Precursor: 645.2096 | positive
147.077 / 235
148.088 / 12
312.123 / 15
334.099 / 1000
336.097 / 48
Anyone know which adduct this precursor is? [2M+Na]+. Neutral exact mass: 311.1104. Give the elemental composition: C14H18FN3O2S. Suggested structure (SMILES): CCCc1cc(NS(=O)(=O)Cc2ccc(C)c(F)c2)n[nH]1. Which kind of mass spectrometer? Bruker timsTOF Pro 2. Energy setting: 20/40/60 eV combined. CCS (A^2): 246.2.
